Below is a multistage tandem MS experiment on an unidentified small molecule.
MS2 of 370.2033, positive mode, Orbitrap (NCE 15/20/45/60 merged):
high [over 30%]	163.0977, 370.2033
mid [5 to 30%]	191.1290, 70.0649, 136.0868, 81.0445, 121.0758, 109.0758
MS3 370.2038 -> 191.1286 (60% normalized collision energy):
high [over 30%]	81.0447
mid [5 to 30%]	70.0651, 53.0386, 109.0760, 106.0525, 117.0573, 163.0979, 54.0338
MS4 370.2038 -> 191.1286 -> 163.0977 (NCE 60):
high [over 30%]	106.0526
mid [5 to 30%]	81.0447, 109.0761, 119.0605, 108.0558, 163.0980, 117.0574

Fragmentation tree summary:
C20H25FN5O+ -(C10H10FNO)-> C10H15N4+ -(C2H4)-> C8H11N4+
Question: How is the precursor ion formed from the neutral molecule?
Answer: [M+H]+
Question: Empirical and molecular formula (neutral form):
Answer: C20H24FN5O
Question: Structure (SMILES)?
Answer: Cc1nc(C(=O)N2CCCc3cc(F)ccc32)nc(N2CCC(N)C2)c1C
